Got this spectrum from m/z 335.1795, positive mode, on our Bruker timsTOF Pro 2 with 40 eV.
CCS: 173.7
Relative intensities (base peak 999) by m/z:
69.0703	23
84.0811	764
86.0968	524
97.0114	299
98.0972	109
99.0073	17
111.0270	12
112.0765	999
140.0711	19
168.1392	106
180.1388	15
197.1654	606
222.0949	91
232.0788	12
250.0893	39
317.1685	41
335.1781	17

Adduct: [M+H]+
Formula: C18H26N2O2S
Fragments: 222.0949 C12H16NOS+, 197.1654 C11H21N2O+, 168.1392 C10H18NO+, 112.0765 C6H10NO+, 98.0972 C6H12N+, 97.0114 C5H5S+, 86.0968 C5H12N+, 84.0811 C5H10N+
Diagnostic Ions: 84.0811 = tetrahydropyridinium (piperidine type)
Smiles: O=C(CCc1cccs1)N1CCC(C(=O)N2CCCCC2)CC1
